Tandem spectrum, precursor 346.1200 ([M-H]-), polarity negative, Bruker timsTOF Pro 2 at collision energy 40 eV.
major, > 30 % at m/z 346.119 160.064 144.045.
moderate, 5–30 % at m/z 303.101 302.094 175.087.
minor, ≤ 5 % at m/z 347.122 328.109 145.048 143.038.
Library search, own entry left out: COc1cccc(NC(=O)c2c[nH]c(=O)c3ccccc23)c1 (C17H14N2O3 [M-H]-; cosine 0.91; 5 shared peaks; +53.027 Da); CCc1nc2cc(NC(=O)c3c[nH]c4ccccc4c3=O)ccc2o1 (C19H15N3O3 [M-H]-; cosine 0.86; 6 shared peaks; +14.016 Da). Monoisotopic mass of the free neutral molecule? 347.1270. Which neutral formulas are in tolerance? C20H17N3O3 (+0.8 ppm), C13H23ClN5O2P (-1.5 ppm), C12H21N5O5S (+2.7 ppm), C9H20ClF2N7O3 (-3.3 ppm), C13H22N3O6P (+7.6 ppm); 76 CHNOPSFCl formulas within 10 ppm. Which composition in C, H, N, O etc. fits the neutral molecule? C20H17N3O3. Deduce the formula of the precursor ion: C20H16N3O3-. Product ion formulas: 328.109 C20H14N3O2-; 302.094 C18H12N3O2-; 175.087 C10H11N2O-; 160.064 C9H8N2O-; 144.045 C9H6NO-; 143.038 C9H5NO-. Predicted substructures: amide; lactam; benzene ring; pyridine. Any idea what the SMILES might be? CN1C(=O)CCc2cc(NC(=O)c3c[nH]c4ccccc4c3=O)ccc21.
